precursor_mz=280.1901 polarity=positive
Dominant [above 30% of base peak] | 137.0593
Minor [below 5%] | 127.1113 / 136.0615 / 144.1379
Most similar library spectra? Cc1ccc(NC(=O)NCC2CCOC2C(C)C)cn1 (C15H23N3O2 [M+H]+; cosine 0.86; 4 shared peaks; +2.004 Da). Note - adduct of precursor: [M+H]+. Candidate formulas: C14H27F2NS (-1.4 ppm), C10H26N5O2P (+1.5 ppm), C16H25NO3 (-2.2 ppm); 6 CHNOPSFCl formulas within 5 ppm. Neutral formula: C16H25NO3. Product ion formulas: 137.0593 C8H9O2+; 127.1113 C8H15O+. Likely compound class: Phenols. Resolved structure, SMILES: O=C(CCCCCCC)NCc1ccc(O)c(OC)c1. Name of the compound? N-vanillyloctanamide. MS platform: Orbitrap ID-X. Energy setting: NCE 20%.
